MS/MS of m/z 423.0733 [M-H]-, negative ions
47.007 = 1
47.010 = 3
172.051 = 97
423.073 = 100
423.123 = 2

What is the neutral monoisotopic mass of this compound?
424.0817
Possible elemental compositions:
C15H14ClFN8O4 (-1.1 ppm), C17H17ClF4N2O4 (-1.7 ppm), C18H15F3N4O3S (-2.6 ppm), C20H19ClF2N2O2S (-4.3 ppm); 140 CHNOPSFCl formulas within 5 ppm
Empirical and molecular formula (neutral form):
C18H15F3N4O3S
Suggested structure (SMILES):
O=S(=O)(NCCn1ccn2nc(-c3ccco3)cc12)c1ccc(C(F)(F)F)cc1
Instrument:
Orbitrap ID-X
CE:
20% (normalized)
